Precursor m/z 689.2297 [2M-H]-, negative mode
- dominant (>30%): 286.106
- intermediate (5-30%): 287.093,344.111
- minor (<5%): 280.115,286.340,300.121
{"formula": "C16H18F3NO4", "fragments": "344.111 C16H17F3NO4-; 300.121 C15H17F3NO2-; 286.106 C14H15F3NO2-", "rdbe": "7", "smiles": "O=C(O)COc1cccc(C(=O)NC2CCCCC2C(F)(F)F)c1", "instrument": "Bruker timsTOF Pro 2", "collision_energy": "60 eV", "ccs": "248.3"}
